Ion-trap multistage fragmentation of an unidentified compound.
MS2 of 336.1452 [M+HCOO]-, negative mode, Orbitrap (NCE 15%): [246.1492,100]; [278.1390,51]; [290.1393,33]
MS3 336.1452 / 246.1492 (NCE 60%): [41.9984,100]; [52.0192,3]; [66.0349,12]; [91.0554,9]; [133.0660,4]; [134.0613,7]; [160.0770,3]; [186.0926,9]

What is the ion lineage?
C17H22NO6-, minus C2H2O4 gives C15H20NO2-
1. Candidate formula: C16H21NO4
2. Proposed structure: COC1CCCCC1NC(=O)c1cccc(CC(=O)O)c1
